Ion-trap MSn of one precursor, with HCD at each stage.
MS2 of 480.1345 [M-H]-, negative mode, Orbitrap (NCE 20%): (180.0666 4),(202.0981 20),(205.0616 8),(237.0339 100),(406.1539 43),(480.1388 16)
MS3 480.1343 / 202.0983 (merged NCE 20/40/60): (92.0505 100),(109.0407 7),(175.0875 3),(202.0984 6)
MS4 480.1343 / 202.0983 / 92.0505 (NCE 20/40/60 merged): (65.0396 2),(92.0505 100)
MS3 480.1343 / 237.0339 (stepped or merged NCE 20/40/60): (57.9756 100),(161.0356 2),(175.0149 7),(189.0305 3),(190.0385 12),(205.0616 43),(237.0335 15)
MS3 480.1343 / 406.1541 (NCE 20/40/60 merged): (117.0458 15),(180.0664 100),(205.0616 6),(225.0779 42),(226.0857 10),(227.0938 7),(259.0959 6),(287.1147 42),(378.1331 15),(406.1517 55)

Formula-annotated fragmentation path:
C23H22N5O5S-, minus C13H13N3O2 gives C10H9N2O3S-
Question: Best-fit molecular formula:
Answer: C23H23N5O5S
Question: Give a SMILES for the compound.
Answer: COc1ccc(-c2nnc(SCC(=O)Nc3c(C)n(C)n(-c4ccccc4)c3=O)o2)cc1OC
